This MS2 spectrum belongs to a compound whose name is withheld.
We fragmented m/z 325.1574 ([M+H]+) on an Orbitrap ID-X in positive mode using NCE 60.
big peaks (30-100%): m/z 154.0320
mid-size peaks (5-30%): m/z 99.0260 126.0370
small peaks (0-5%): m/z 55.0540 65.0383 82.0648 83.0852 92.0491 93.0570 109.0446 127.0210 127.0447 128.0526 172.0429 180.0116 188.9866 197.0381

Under [M+H]+, neutral M equals 325.1574 - 1.0073 = 324.1501 Da.
Mass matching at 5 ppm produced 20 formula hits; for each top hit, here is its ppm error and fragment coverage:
C10H25N6O2PS +1.2 ppm, 95%
C16H24N2O3S -2.0 ppm, 97%
C9H21FN8O2S +2.8 ppm, 96%
C9H24N8OS2 -4.1 ppm, 34%
Fragment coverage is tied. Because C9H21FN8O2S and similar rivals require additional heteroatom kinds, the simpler C16H24N2O3S is chosen (-2.0 ppm; RDBE 6).
Identify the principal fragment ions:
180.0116 C8H6NO2S+, loss of C8H19NO
154.0320 C7H8NOS+, loss of C9H17NO2
126.0370 C6H8NS+, loss of C10H17NO3
93.0570 C6H7N+, loss of C10H18NO3S
92.0491 C6H6N+, loss of C10H19NO3S
55.0540 C4H7+, loss of C12H18N2O3S
Which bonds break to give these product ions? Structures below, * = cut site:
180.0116 *C(=O)Nc1sc(C)c(C)c1C(*)=O
126.0370 *Nc1sc(C)c(C)c1*
All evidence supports C16H24N2O3S with the connectivity CCOC(=O)c1c(NC(=O)NC2CCCCC2)sc(C)c1C.
